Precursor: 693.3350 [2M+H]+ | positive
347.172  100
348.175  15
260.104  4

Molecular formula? C17H22N4O4. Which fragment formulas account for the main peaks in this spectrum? 347.172 C17H23N4O4+, 260.104 C13H14N3O3+. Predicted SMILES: Cc1ccc(C(=O)N2CCOCC2)cc1NCC(=O)N1CCNC1=O. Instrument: Bruker timsTOF Pro 2. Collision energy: 20 eV. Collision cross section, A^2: 250.8.
